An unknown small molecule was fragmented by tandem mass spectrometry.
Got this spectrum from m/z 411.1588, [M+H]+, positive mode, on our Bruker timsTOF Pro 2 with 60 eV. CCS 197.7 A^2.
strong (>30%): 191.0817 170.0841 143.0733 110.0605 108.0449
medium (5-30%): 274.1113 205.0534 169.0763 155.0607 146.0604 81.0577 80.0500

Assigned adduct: [M+H]+. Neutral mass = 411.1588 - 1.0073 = 410.1515 Da.
At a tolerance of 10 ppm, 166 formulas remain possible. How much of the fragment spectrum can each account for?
C17H20F2N6O4 +0.3 ppm, 100%
C19H26N2O6S +0.9 ppm, 100%
C22H23ClN4O2 +1.4 ppm, 100%
Explained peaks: C22H23ClN4O2 ties C17H20F2N6O4. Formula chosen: C22H23ClN4O2 (+1.4 ppm, RDBE 13).
Consistent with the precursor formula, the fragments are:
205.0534 C11H10ClN2+, loss of C11H14N2O2
191.0817 C10H11N2O2+, loss of C12H13ClN2
170.0841 C11H10N2+, loss of C11H14ClN2O2
169.0763 C11H9N2+, loss of C11H15ClN2O2
110.0605 C6H8NO+, loss of C16H16ClN3O
108.0449 C6H6NO+, loss of C16H18ClN3O
81.0577 C5H7N+, loss of C17H17ClN3O2
Formula C22H23ClN4O2 - structure c1cccc(-n2ncc3c2CC(C)(C)CN(C(=O)c2cccc(=O)n2C)C3)c1Cl.
